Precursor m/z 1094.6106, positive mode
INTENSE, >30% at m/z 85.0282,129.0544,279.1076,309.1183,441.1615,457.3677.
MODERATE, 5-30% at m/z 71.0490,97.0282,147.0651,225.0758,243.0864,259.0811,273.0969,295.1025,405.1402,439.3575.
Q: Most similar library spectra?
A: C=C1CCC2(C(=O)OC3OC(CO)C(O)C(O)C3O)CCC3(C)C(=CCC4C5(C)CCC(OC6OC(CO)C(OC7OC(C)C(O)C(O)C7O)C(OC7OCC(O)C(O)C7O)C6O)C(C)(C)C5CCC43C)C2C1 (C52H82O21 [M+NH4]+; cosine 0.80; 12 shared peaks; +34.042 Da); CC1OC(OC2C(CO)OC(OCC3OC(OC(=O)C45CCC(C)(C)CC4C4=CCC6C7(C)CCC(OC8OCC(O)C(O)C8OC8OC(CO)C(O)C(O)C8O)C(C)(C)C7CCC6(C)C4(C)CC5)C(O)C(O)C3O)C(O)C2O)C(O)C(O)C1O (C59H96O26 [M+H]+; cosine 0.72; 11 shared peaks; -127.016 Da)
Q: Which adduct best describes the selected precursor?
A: [M+NH4]+
Q: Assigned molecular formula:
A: C53H88O22
Q: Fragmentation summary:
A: 457.3677 C30H49O3+, 309.1183 C12H21O9+, 279.1076 C11H19O8+
Q: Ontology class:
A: Triterpenoids
Q: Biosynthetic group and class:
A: Terpenoids / Triterpenoids
Q: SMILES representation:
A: CC1OC(OC2C(OC3COC(OC4CCC5(C)C(CCC6(C)C5CCC57OCC8(CCC(C)(CO)CC85)C(O)CC67C)C4(C)C)C(OC4OC(CO)C(O)C(O)C4O)C3O)OC(CO)C(O)C2O)C(O)C(O)C1O
Q: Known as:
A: ardisicrenoside A
Q: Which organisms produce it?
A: Ardisia japonica, Ardisia crenata and 1 more
Q: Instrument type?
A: Orbitrap ID-X, MSn scans merged into one pseudo-MS2
Q: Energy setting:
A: NCE 15/20/40/60 merged
